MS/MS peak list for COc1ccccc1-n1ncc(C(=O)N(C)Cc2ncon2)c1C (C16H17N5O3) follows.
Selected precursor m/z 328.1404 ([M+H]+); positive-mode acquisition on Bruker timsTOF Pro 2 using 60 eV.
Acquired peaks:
> 30 %	143.0611, 172.0638, 183.0559, 200.0587
5–30 %	77.0385, 103.0418, 116.0509, 117.0576, 120.0443, 133.0525, 134.0581, 144.0680, 145.0524, 146.0601, 148.0739, 155.0609, 160.0398, 171.0554, 199.0504, 215.0815
Collision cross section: 176.0
